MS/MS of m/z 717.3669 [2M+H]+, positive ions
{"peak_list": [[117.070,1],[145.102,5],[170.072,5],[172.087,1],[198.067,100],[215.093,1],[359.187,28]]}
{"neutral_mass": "358.1794", "formula": "C22H22N4O", "fragments": "359.187 C22H23N4O+; 198.067 C11H8N3O+; 170.072 C10H8N3+", "smiles": "CC1(Cc2ccccc2)CN(C(=O)c2cccc(Nc3ncccn3)c2)C1", "instrument": "Bruker timsTOF Pro 2", "collision_energy": "60 eV", "ccs": "266.6"}
